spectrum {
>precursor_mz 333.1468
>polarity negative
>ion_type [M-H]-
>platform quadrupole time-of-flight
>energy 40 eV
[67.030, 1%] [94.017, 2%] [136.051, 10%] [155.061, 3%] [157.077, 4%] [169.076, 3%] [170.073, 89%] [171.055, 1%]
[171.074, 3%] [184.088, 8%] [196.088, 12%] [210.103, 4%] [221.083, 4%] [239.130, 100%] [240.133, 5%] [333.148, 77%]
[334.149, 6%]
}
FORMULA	C18H18N6O
SMILES	O=C(c1cn[nH]c1)N1CCN(c2ccnc(-c3ccccc3)n2)CC1
